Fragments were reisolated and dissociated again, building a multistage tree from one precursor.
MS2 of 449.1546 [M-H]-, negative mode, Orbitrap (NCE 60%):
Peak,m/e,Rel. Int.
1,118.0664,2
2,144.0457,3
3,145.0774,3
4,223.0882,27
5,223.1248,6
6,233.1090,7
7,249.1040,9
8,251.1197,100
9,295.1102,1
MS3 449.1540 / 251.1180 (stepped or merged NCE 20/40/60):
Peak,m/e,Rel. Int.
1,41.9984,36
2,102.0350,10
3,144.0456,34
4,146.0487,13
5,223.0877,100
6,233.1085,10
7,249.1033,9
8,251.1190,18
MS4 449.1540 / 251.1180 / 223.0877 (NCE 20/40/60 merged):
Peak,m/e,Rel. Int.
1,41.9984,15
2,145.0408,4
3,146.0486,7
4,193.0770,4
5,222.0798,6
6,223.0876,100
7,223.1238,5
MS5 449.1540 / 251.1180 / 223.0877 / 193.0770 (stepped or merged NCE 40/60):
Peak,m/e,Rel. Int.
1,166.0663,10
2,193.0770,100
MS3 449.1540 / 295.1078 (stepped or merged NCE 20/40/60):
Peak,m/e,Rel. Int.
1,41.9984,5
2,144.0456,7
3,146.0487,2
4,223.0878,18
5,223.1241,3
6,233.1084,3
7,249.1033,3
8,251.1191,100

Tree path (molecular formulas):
C25H25N2O4S-, minus C9H10O3S gives C16H15N2O-, minus C2H4 gives C14H11N2O-, minus CH2O gives C13H9N2-
Formula: C25H26N2O4S
Smiles: COc1ccc(CCS(=O)(=O)Nc2ccc3c(c2)N(C(=O)c2ccccc2)CCC3)cc1
